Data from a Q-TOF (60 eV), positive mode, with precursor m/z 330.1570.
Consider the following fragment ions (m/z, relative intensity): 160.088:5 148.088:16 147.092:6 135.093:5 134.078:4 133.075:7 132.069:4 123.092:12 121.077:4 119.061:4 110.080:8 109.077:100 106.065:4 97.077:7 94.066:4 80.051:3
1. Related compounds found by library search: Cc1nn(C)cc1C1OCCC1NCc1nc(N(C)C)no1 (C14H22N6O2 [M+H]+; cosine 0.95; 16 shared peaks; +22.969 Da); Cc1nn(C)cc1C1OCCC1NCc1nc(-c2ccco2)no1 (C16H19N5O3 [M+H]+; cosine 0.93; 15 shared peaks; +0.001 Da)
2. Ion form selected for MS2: [M+H]+
3. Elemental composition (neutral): C16H19N5O3
4. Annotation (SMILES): Cc1c(C2OCCC2NCc2nc(-c3ccco3)no2)cnn1C
5. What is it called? (2R,3S)-2-(1,5-dimethyl-1H-pyrazol-4-yl)-N-{[3-(furan-2-yl)-1,2,4-oxadiazol-5-yl]methyl}oxolan-3-amine
